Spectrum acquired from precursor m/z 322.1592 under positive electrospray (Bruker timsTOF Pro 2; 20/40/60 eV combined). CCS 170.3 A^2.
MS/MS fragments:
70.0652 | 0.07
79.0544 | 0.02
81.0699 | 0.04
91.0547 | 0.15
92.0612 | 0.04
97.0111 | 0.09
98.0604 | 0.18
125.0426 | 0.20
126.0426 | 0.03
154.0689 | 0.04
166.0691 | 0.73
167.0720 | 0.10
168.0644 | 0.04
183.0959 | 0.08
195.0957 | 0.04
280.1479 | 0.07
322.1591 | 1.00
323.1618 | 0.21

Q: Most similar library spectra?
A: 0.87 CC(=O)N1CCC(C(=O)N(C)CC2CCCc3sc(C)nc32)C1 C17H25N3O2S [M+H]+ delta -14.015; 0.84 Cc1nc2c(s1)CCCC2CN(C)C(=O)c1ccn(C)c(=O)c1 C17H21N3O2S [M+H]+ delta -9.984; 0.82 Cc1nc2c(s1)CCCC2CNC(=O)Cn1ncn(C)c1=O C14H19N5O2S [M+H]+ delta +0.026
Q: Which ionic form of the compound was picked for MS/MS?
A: [M+H]+
Q: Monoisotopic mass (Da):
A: 321.1511
Q: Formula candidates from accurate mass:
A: C10H22F3N3O5 (+2.4 ppm), C16H23N3O2S (+2.6 ppm), C13H21F2N3O4 (+6.0 ppm); 33 CHNOPSFCl formulas within 10 ppm
Q: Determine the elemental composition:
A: C16H23N3O2S
Q: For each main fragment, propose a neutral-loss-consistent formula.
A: 166.0691 C9H12NS+, 125.0426 C7H9S+, 98.0604 C5H8NO+
Q: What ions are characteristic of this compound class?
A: 70.0652 = pyrrolinium (proline/pyrrolidine immonium)
Q: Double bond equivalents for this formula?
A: 7
Q: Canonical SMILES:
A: CC(=O)N1CCC(C(=O)NCC2CCCc3sc(C)nc32)C1
